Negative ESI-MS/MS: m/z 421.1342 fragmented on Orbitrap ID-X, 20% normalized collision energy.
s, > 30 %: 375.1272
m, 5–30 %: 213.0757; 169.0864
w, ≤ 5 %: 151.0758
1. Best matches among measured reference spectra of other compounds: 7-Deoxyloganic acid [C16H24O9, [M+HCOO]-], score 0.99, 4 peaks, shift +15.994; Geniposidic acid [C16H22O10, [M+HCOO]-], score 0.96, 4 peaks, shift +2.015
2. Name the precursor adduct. [M+HCOO]-
3. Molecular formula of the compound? C16H24O10
4. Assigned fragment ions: 375.1272 C16H23O10-, 213.0757 C10H13O5-, 169.0864 C9H13O3-, 151.0758 C9H11O2-
5. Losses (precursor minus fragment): CH2O2 (formic acid from the adduct) to 375.1272
6. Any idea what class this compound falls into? Terpene glycosides
7. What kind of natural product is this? Terpenoids / Monoterpenoids
8. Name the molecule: Mussaenosidic acid
9. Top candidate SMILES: CC1(O)CCC2C(C(=O)O)=COC(OC3OC(CO)C(O)C(O)C3O)C21
10. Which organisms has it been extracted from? Cistanche tubulosa, Cistanche phelypaea, among others
